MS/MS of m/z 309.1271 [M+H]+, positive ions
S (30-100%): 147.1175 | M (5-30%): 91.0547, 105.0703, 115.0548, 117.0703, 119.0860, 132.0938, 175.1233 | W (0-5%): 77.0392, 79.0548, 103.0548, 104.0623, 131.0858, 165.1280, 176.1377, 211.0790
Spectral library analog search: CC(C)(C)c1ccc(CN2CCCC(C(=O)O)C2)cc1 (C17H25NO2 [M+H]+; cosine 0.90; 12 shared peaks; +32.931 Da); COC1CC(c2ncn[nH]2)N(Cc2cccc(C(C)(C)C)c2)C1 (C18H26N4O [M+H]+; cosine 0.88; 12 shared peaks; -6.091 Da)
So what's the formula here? C15H20N2O3S
Fragment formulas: 147.1175 C11H15+; 132.0938 C10H12+; 91.0547 C7H7+
Which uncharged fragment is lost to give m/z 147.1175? C4H6N2O3S
SMILES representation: o1ncc(NS(=O)(=O)c2cc(C(C)(C)C)ccc2C)c1C
MS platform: Bruker timsTOF Pro 2
Which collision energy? 20/40/60 eV combined
CCS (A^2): 178.0
